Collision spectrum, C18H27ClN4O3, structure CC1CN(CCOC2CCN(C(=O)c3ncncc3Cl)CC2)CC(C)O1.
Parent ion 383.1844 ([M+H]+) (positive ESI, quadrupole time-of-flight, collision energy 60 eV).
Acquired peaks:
67.0543 3 C5H7+
68.0496 3 C4H6N+
70.0655 4 C4H8N+
82.0653 8 C5H8N+
83.0729 5 C5H9N+
84.0809 15 C5H10N+
85.9793 30
96.0809 4 C6H10N+
98.0967 5 C6H12N+
100.0762 3 C5H10NO+
110.0605 15 C6H8NO+
112.9907 100 C4H2ClN2+
124.1128 3 C8H14N+
140.9857 27 C5H2ClN2O+
142.1234 14 C8H16NO+
170.0118 10 C6H5ClN3O+
